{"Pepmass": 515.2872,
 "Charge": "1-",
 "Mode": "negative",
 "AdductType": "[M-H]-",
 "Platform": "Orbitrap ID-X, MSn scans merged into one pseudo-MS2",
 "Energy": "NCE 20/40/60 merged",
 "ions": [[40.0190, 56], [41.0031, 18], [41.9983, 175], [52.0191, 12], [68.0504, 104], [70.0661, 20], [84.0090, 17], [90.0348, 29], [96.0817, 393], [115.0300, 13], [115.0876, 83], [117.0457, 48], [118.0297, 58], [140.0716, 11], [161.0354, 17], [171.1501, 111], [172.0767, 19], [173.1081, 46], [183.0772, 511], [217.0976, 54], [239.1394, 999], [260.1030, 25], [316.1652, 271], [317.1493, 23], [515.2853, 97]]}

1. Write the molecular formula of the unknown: C27H40N4O6
2. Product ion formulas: 239.1394 C12H19N2O3-; 183.0772 C8H11N2O3-; 96.0817 C6H10N-
3. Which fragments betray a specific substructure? 41.9983 = cyanate
4. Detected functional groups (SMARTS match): imide, urea
5. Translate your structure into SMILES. CCCCN1C(=O)C(=CC=CC2C(=O)N(CCCC)C(=O)N(CCCC)C2=O)C(=O)N(CCCC)C1=O
6. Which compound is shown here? DiBAC4(3)
